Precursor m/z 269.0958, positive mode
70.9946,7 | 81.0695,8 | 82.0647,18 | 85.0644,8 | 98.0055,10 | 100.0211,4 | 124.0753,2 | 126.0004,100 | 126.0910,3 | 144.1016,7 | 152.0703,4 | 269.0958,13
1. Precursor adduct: [M+H]+
2. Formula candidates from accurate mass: C12H16N2O3S (+1.3 ppm), C11H18ClFO4 (+2.8 ppm), C7H17ClN6OS (+4.5 ppm); 15 CHNOPSFCl formulas within 5 ppm
3. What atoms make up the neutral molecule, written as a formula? C12H16N2O3S
4. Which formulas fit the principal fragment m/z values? 126.0004 C5H4NOS+; 98.0055 C4H4NS+; 85.0644 C5H9O+; 82.0647 C5H8N+; 81.0695 C6H9+
5. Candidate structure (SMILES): C(C(=O)O)C1CCN(C(=O)c2scnc2C)CC1
6. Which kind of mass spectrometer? Orbitrap ID-X
7. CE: 45% (normalized)
